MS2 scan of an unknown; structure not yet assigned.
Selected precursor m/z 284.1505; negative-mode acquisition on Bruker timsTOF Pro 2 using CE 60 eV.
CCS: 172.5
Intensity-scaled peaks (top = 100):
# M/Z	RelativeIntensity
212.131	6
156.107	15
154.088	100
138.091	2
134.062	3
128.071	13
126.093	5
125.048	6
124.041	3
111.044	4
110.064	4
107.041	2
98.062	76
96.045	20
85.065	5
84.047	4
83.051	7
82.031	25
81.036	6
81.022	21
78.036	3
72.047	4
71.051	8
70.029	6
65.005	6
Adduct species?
[M-H]-
Fragmentation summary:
154.088 C8H12NO2-, 98.062 C5H8NO-, 96.045 C5H6NO-, 82.031 C4H4NO-, 81.022 C4H3NO-
Give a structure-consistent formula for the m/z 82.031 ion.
C4H4NO-
Elemental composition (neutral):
C14H23NO5
What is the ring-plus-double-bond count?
4
Structure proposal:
O=C(C1CC1OCC)N(CCC(=O)O)C1CCOCC1
